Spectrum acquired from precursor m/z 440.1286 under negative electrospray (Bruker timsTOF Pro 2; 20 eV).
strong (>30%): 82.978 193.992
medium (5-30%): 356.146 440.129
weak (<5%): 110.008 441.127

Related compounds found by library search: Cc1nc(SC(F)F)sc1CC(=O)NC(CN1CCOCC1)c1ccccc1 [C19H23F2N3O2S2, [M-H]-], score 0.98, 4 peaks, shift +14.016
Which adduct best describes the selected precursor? [M-H]-
Possible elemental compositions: C13H25FN7O5PS (-0.2 ppm), C20H25F2N3O2S2 (+0.6 ppm), C23H19N7OS (-3.0 ppm), C17H24ClF4N5S (-4.2 ppm); 233 CHNOPSFCl formulas within 10 ppm
What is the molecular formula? C20H25F2N3O2S2
Can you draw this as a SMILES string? Cc1ccc(C(CN2CCOCC2)NC(=O)Cc2sc(SC(F)F)nc2C)cc1
